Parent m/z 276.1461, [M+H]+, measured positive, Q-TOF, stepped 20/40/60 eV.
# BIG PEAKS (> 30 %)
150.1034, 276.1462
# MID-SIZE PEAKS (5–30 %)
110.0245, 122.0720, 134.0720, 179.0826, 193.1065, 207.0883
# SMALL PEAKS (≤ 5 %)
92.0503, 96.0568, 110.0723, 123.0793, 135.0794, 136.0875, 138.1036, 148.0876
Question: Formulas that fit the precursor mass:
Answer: C8H20F3N5S (-1.2 ppm), C13H17N5O2 (+2.2 ppm), C11H22N3O3P (-3.8 ppm), C10H21ClF3N3 (+4.4 ppm); 11 CHNOPSFCl formulas within 10 ppm
Question: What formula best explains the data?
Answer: C13H17N5O2
Question: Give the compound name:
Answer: 1-(5-methyl-1,2-oxazole-3-carbonyl)-2-(5-methyl-1H-1,2,4-triazol-3-yl)piperidine
Question: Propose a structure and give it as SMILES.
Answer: Cc1nc(C2CCCCN2C(=O)c2cc(C)on2)n[nH]1
